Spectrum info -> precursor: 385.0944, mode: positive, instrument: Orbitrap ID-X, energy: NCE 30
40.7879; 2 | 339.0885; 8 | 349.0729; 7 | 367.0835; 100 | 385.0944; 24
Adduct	[M+H]+
Formula	C18H13FN4O5
Neutral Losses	H2O (water) to 367.0835; H4O2 (two waters) to 349.0729; CH2O2 (formic acid (or H2O + CO)) to 339.0885
Smiles	O=C(O)c1ccc(Nc2nc(Nc3ccc(O)c(C(=O)O)c3)ncc2F)cc1
Name	5-((4-(4-Carboxyanilino)-5-fluoropyrimidin-2-yl)amino)-2-hydroxybenzoic acid
